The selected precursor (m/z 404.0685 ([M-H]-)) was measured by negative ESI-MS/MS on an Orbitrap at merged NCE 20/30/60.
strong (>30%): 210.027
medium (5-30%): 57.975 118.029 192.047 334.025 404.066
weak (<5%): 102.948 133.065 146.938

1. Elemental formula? C19H14F3N3O2S
2. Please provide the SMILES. CC1(C)C(=O)N(c2ccc(C#N)c(C(F)(F)F)c2)C(=S)N1c1ccc(O)cc1
